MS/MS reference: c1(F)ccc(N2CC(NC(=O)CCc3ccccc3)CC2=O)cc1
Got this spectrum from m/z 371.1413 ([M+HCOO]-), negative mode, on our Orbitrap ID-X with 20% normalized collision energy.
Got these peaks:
# dominant [> 30 %]
44.9977,325.1348 [C19H18FN2O2-]
# intermediate [5–30 %]
176.0509
# minor [≤ 5 %]
148.0760
